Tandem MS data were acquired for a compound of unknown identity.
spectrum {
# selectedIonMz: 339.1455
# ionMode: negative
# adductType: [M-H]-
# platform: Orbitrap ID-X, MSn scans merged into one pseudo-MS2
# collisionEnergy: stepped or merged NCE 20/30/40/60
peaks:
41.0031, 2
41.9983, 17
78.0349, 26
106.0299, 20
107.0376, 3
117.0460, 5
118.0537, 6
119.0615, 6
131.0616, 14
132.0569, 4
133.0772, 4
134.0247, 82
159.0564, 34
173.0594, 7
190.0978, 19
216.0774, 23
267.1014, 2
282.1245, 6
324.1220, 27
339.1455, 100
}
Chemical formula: C18H20N4O3
Which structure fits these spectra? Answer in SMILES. COc1ccc(NC(=O)Cn2c(C)cc(-c3nnc(C)o3)c2C)cc1
